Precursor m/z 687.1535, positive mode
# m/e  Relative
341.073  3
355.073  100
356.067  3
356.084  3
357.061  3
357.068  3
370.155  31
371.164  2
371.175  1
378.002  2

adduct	[2M+Na]+
formula	C16H16N2O4S
rdbe	10
instrument	Bruker timsTOF Pro 2
collision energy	stepped 20/40/60 eV
ccs	246.3
